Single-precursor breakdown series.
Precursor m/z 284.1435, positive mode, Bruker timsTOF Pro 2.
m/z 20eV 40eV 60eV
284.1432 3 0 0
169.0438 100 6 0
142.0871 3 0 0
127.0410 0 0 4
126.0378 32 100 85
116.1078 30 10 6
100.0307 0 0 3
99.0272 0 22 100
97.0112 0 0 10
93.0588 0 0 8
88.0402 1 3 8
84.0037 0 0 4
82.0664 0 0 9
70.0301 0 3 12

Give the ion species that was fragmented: [M+H]+. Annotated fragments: 169.0438 C7H9N2OS+, 126.0378 C6H8NS+, 116.1078 C6H14NO+, 97.0112 C5H5S+, 70.0301 C3H4NO+. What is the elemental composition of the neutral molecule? C13H21N3O2S. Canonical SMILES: CCc1cnc(CNC(=O)N2CCOCC2CC)s1.
